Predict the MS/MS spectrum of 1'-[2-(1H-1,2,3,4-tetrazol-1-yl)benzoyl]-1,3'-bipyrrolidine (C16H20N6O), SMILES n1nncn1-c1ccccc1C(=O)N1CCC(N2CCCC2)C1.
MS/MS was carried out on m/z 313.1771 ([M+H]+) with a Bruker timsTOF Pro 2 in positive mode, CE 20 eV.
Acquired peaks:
mz: 139.0870,145.0402,167.1184,186.0668,214.0983,257.1406,285.1721,313.1779
rel_int: 22,36,23,35,100,24,39,84
assignment: C7H11N2O+,-,C9H15N2O+,-,-,-,-,C16H21N6O+
Collision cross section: 165.1
